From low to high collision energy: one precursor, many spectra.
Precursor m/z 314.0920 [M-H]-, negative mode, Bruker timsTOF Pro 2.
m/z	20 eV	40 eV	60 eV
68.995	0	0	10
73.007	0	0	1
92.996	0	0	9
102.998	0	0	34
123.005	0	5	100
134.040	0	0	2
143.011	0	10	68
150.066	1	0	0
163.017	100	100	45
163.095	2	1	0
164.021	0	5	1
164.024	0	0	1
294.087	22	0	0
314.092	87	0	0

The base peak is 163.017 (C7H3F4-) when the collision energy is low and 123.005 (C7HF2-) when it is high.
Key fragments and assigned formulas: 294.087 C14H11F3N3O-, 163.017 C7H3F4-, 143.011 C7H2F3-, 123.005 C7HF2-. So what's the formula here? C14H13F4N3O. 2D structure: Cc1nn(C)c(NC(=O)c2ccc(F)cc2C(F)(F)F)c1C. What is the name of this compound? 4-fluoro-2-(trifluoromethyl)-N-(1,3,4-trimethyl-1H-pyrazol-5-yl)benzamide.
